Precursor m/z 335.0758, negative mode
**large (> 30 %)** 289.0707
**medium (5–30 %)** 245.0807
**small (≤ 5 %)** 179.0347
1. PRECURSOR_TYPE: [M+HCOO]-
2. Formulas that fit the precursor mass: C16H15FO2S (-0.3 ppm), C11H10N6O4 (+4.3 ppm), C15H14O6 (-5.0 ppm); 26 CHNOPSFCl formulas within 5 ppm
3. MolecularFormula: C15H14O6
4. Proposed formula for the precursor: C16H15O8-
5. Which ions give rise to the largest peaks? 289.0707 C15H13O6-; 245.0807 C14H13O4-; 179.0347 C9H7O4-
6. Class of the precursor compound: Phenylpropanoids and polyketides > Flavonoids > Flavans
7. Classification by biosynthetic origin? Shikimates and Phenylpropanoids / Flavonoids / Flavan-3-ols
8. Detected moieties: phenol; alcohol; benzene ring
9. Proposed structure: Oc1cc(O)c2c(c1)OC(c1ccc(O)c(O)c1)C(O)C2
10. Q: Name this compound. (+)-catechin
11. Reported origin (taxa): Camellia sinensis, Vitis vinifera, Malus pumila, among others
12. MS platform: Orbitrap ID-X
13. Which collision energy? 20% (normalized)
